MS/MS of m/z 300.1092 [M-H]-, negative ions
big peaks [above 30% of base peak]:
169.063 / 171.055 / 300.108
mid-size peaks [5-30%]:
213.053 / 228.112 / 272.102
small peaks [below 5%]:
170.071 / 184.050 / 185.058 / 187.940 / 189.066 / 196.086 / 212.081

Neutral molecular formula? C14H15N5O3
Substructures: amide; methoxy; benzene ring
Structure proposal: COCCNC(=O)c1nnn2c1c(=O)[nH]c1cc(C)ccc12
Name: N-(2-METHOXYETHYL)-7-METHYL-4-OXO-4H,5H-[1,2,3]TRIAZOLO[1,5-A]QUINOXALINE-3-CARBOXAMIDE
Instrument: Orbitrap ID-X
Energy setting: 20% (normalized)
